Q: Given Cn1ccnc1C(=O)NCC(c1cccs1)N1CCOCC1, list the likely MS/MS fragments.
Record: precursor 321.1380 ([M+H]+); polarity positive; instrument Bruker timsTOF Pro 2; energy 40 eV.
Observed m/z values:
high (30-100%)	109.040
mid (5-30%)	83.061; 152.017; 178.057; 216.060; 234.070
low (0-5%)	127.051; 134.007; 148.022; 191.064; 217.057
